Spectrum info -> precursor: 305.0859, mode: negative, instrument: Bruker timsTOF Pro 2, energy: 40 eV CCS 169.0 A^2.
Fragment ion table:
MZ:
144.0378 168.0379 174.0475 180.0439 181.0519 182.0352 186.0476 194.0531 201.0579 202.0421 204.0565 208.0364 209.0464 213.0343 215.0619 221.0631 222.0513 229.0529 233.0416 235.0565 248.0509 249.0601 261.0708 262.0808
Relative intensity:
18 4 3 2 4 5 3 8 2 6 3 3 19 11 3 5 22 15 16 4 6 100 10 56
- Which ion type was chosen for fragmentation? [M-H]-
- Monoisotopic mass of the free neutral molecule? 306.0928
- Ion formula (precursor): C14H11F2N4O2-
- Top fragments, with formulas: 262.0808 C13H10F2N3O-, 249.0601 C11H7F2N4O-, 229.0529 C11H6FN4O-, 209.0464 C11H5N4O-, 144.0378 C5H4F2N3-
- Which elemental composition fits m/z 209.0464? C11H5N4O-
- Parent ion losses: CHNO (isocyanic acid) to 262.0808
- Molecular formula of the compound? C14H12F2N4O2
- Calculate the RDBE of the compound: 10
- Anyone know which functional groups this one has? lactam, aniline nitrogen, benzene ring, pyrimidine
- Candidate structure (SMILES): CC1Oc2ccc(Nc3cc(C(F)F)ncn3)cc2NC1=O
